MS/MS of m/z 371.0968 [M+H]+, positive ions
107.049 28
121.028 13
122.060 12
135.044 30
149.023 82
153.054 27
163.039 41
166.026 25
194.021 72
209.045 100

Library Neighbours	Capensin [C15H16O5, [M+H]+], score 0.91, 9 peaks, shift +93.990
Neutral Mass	370.0900
Candidate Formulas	C16H18O10 (-1.3 ppm), C21H20ClO2P (+1.6 ppm), C21H14N4OS (+1.9 ppm), C16H9F3N8 (-1.9 ppm), C12H20ClF5N2OS (-2.6 ppm); 72 CHNOPSFCl formulas within 5 ppm
Formula	C16H18O10
Fragments	209.045 C10H9O5+, 194.021 C9H6O5+, 166.026 C8H6O4+, 163.039 C9H7O3+, 149.023 C8H5O3+, 135.044 C8H7O2+
Instrument	Orbitrap ID-X
Collision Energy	NCE 60
